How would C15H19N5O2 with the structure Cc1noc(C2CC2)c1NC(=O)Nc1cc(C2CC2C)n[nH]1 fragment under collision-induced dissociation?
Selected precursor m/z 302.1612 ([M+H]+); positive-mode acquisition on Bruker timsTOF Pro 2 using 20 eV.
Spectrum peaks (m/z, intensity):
BEGIN PEAKS
> 98.0607 11
> 122.0356 5 C5H4N3O+
> 138.1034 3 C7H12N3+
> 139.0876 5 C7H11N2O+
> 164.0828 100 C8H10N3O+
> 217.1097 3
> 218.1291 19
> 234.1357 3 C11H16N5O+
> 257.1411 3
> 261.1354 14
> 285.1355 14 C15H17N4O2+
> 302.1618 14 C15H20N5O2+
END PEAKS
